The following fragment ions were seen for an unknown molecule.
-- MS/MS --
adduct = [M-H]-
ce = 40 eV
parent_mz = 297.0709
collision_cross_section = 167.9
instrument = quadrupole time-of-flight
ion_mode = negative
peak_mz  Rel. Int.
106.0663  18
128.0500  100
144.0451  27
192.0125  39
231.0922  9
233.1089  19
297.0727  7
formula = C16H14N2O2S
smiles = Cc1ccccc1NS(=O)(=O)c1ccc2ncccc2c1
